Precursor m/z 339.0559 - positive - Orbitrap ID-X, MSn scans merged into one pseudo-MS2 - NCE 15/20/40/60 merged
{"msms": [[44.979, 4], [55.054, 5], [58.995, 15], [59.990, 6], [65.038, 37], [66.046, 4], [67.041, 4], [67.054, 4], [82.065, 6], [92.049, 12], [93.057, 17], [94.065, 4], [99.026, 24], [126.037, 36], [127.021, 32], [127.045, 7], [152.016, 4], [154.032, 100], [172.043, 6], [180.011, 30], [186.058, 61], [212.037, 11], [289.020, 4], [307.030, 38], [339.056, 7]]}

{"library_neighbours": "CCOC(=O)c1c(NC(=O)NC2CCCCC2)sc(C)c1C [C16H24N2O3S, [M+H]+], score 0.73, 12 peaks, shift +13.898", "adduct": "[M+H]+", "candidate_formulas": "C13H17ClF2N2S2 (-1.0 ppm), C15H15ClN2O3S (-1.7 ppm), C11H13F2N2O6P (+2.1 ppm), C10H9F3N4O6 (+3.6 ppm), C11H16FN2O5PS (-4.5 ppm); 63 CHNOPSFCl formulas within 5 ppm", "formula": "C15H15ClN2O3S", "fragments": "307.030 C14H12ClN2O2S+, 186.058 C8H12NO2S+, 154.032 C7H8NOS+", "rdbe": "9", "smiles": "COC(=O)c1c(NC(=O)Nc2cccc(Cl)c2)sc(C)c1C"}
